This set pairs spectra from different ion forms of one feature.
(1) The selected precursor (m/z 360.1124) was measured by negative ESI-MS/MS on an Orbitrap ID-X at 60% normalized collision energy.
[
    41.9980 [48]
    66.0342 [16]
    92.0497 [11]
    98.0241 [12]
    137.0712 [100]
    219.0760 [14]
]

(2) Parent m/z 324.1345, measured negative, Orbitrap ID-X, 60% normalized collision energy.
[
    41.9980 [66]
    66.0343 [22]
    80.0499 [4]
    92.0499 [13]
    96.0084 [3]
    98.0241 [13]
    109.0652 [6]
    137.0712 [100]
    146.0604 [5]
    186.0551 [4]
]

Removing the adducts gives 325.1430 from 360.1124 as [M+Cl]-, 325.1418 from 324.1345 as [M-H]-.
Q: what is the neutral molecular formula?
C18H19N3O3
Determine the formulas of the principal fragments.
from the [M-H]- precursor, 137.0712 C7H9N2O-, 98.0241 C4H4NO2-, 92.0499 C6H6N-, 66.0343 C4H4N-, 41.9980 CNO-
Structure, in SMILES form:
O=C(Nc1onc2c1CCCC2)C1CC(=O)N(c2ccccc2)C1
Can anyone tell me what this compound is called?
5-oxo-1-phenyl-N-(4,5,6,7-tetrahydro-2,1-benzoxazol-3-yl)pyrrolidine-3-carboxamide
